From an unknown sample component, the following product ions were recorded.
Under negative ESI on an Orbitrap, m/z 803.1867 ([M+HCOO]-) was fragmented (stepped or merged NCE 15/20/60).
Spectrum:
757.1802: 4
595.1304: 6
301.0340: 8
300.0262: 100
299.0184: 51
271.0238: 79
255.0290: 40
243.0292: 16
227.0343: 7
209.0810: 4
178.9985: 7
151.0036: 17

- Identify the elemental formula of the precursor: C33H39O23-
- MS2 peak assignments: 300.0262 C15H8O7-, 299.0184 C15H7O7-, 271.0238 C14H7O6-, 255.0290 C14H7O5-, 151.0036 C7H3O4-
- Write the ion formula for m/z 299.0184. C15H7O7-
- Loss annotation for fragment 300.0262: C18H31O16
- What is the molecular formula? C32H38O21
- double_bond_equivalents: 14
- How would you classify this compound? Flavonoids / Flavonoid glycosides
- Proposed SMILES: O=c1c(OC2OC(CO)C(O)C(OC3OC(CO)C(O)C(O)C3OC3OCC(O)C(O)C3O)C2O)c(-c2ccc(O)c(O)c2)oc2cc(O)cc(O)c12
